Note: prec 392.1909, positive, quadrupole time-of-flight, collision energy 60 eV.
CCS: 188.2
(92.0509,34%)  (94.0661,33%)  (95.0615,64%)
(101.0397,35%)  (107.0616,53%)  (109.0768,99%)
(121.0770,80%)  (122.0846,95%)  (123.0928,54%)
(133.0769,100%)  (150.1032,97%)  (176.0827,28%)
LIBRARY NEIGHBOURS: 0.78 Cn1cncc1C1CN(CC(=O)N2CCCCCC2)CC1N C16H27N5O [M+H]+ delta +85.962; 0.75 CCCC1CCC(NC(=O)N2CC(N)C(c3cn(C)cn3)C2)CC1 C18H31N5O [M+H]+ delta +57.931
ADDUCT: [M+H]+
NEUTRAL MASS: 391.1820
CANDIDATE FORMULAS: C11H28ClF2N9S (-2.2 ppm), C13H31ClFN5O3S (+4.1 ppm), C19H23F2N5O2 (+4.2 ppm), C14H21F4N9 (-5.1 ppm), C14H24ClF2N9 (+6.4 ppm); 79 CHNOPSFCl formulas within 10 ppm
FORMULA: C19H23F2N5O2
SMILES: CC(=O)NC1CN(C(=O)NCCc2cc(F)ccc2F)CC1c1ccnn1C
